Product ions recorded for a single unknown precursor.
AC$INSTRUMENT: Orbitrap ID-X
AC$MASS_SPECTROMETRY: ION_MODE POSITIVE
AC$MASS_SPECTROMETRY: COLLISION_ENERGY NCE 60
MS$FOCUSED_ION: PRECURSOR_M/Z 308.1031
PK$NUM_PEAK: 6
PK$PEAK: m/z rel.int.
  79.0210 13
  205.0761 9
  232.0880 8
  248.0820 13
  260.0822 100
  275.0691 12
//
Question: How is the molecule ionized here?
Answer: [M+H]+
Question: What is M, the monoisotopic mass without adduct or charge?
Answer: 307.0957
Question: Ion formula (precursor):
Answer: C17H14N3O3+
Question: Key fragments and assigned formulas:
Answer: 275.0691 C16H9N3O2+, 260.0822 C16H10N3O+, 248.0820 C15H10N3O+, 232.0880 C15H10N3+
Question: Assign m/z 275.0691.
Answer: C16H9N3O2+
Question: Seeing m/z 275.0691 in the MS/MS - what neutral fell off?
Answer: CH5O
Question: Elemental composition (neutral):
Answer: C17H13N3O3
Question: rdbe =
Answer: 13
Question: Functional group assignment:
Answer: phenol; methoxy; benzene ring; indole
Question: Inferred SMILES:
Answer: COc1ccc2[nH]c(O)c(-c3[nH]c4ccccc4c3N=O)c2c1
